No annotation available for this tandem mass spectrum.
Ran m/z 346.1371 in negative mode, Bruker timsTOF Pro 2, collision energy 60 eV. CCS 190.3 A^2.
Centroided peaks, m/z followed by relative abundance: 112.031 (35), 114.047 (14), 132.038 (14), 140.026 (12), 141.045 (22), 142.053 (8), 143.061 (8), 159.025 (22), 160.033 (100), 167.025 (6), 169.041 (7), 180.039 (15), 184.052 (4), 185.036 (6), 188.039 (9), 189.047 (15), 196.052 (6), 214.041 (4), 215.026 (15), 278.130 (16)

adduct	[M-H]-
formula	C18H19F2N3O2
smiles	O=C(c1c[nH]nc1-c1cccc(OC(F)F)c1)N1CCCC2(CC2)C1
